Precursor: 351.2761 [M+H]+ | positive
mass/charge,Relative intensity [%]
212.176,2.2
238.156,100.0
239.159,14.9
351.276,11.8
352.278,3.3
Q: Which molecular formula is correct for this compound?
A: C19H34N4O2
Q: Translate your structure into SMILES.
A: CCN1CCC2CCC(C1)N2CC(=O)NC(=O)NC1CCCCC1C
Q: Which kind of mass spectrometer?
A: Bruker timsTOF Pro 2
Q: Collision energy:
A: 20 eV
Q: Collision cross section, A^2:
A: 194.7
